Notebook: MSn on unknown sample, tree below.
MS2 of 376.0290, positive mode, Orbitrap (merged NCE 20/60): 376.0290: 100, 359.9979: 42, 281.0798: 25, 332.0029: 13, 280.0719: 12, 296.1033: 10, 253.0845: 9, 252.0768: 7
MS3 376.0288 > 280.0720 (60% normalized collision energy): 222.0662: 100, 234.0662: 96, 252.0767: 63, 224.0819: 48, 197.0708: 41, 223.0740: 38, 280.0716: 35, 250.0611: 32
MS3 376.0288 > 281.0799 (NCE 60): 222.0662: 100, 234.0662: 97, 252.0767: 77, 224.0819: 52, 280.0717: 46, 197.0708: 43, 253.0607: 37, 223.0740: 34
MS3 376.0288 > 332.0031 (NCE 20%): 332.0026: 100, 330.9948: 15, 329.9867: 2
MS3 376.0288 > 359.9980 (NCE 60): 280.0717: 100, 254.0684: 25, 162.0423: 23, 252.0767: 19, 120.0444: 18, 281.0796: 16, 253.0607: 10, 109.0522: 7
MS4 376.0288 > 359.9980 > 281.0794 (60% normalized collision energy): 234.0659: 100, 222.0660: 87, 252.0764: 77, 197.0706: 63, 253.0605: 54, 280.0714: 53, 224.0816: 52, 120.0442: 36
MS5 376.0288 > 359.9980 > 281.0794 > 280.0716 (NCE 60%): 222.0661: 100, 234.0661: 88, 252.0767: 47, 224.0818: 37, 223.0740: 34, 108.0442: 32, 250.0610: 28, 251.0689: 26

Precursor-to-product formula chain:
C16H15BrN3O3+ -(CH5Br)-> C15H10N3O3+
C16H15BrN3O3+ -(CH4Br)-> C15H11N3O3+
C16H15BrN3O3+ -(C2H4O)-> C14H11BrN3O2+
C16H15BrN3O3+ -(CH4)-> C15H11BrN3O3+ -(Br)-> C15H11N3O3+ -(H)-> C15H10N3O3+
1. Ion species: [M+H]+
2. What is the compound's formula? C16H14BrN3O3
3. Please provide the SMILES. c1(Br)cc(Nc2ncnc3cc(OC)c(OC)cc23)ccc1O
4. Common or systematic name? WHI-P154
